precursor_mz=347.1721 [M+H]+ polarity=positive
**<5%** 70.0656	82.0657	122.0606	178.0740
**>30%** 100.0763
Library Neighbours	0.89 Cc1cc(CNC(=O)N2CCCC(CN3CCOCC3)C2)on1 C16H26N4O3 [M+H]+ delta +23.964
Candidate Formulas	C17H22N4O4 (+2.1 ppm), C15H27N2O5P (-2.7 ppm), C15H19FN8O (-5.1 ppm), C14H26N4O4S (-7.7 ppm); 54 CHNOPSFCl formulas within 10 ppm
Formula	C17H22N4O4
Groups	amide; alcohol; methoxy; tertiary amine; pyridine; pyrrolidine
Name	2-[(3-hydroxypyrrolidin-1-yl)methyl]-N-[(6-methoxypyridin-2-yl)methyl]-N-methyl-1,3-oxazole-4-carboxamide
Smiles	c1ccc(OC)nc1CN(C)C(=O)c1coc(CN2CCC(O)C2)n1
Instrument	Bruker timsTOF Pro 2
Collision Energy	40 eV
Ccs	176.3
